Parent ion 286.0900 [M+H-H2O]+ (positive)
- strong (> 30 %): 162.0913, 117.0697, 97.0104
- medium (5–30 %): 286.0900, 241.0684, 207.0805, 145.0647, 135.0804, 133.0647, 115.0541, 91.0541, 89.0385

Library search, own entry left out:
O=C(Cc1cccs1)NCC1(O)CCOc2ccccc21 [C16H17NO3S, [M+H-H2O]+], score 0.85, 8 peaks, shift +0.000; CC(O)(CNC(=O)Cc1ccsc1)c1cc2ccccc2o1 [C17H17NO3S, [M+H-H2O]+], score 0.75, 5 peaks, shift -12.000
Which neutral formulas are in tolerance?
C7H19FN5O3PS (+0.9 ppm), C16H17NO3S (+1.2 ppm), C11H20F3NOS2 (-1.8 ppm), C13H18FNO4S (-2.5 ppm), C11H24Cl2NO2P (+3.7 ppm); 21 CHNOPSFCl formulas within 5 ppm
Predicted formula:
C16H17NO3S
Compound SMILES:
O=C(Cc1ccsc1)NCC(O)c1ccc2c(c1)CCO2
Instrument:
Orbitrap ID-X, MSn scans merged into one pseudo-MS2
Energy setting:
stepped or merged NCE 15/20/40/60
